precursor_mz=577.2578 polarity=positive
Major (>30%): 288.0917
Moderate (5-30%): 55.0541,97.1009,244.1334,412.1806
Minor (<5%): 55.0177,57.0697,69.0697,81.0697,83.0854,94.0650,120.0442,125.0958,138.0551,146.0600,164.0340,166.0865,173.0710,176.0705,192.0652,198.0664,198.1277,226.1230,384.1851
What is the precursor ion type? [M+H]+
Formula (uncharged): C30H36N6O4S
Can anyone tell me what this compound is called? IL-15-IN-1
Can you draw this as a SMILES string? CCOC(=O)c1cccc(NC(=O)CCCCCCCSc2nnc(Cc3nn(C)c(=O)c4ccccc34)n2C)c1
Instrument: Orbitrap ID-X
Collision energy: NCE 45%
